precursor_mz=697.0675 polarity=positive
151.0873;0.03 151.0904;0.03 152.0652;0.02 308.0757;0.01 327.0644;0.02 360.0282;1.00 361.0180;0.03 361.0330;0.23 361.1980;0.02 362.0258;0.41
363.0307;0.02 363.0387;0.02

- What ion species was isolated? [2M+Na]+
- Neutral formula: C12H16ClNO6S
- Structure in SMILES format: COc1cc(OC)c(S(=O)(=O)N(C)CCC(=O)O)cc1Cl
- Chemical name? 3-(N-methyl-5-chloro-2,4-dimethoxybenzenesulfonamido)propanoic acid
- Instrument: Bruker timsTOF Pro 2
- Collision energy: 60 eV
- Collision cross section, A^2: 256.5
